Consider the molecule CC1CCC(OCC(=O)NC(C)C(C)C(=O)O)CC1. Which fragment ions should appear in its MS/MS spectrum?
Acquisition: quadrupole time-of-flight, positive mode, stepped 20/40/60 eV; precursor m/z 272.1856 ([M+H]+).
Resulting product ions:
> 83.050 / 29% (C5H7O+)
> 97.102 / 11% (C7H13+)
> 102.056 / 20% (C4H8NO2+)
> 140.071 / 5% (C7H10NO2+)
> 158.082 / 100% (C7H12NO3+)
> 176.092 / 20% (C7H14NO4+)
> 254.176 / 3% (C14H24NO3+)
CCS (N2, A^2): 168.8
